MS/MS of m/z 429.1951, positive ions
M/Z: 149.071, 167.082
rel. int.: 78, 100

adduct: [M+H]+
formula: C22H28N4O3S
precursor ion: C22H29N4O3S+
rdbe: 11
smiles: O=C(c1cc2n(n1)CCCC2)N1CCN(S(=O)(=O)c2ccc3c(c2)CCCC3)CC1
instrument: Orbitrap ID-X
collision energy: NCE 45%
